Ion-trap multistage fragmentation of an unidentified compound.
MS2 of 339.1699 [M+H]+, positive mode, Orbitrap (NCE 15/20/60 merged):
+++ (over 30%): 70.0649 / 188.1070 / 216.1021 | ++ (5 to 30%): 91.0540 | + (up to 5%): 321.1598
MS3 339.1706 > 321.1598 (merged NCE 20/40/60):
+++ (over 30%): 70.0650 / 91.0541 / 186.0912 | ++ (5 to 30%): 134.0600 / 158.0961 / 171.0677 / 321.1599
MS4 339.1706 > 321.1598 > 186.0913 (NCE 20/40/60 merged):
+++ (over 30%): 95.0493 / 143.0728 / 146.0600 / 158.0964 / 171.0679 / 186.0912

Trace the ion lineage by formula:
C20H23N2O3+ -(H2O)-> C20H21N2O2+ -(C8H9NO)-> C12H12NO+
Molecular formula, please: C20H22N2O3. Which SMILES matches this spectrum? Cc1ccc(NC(=O)C2CCCN2C(=O)Cc2ccccc2)c(O)c1.
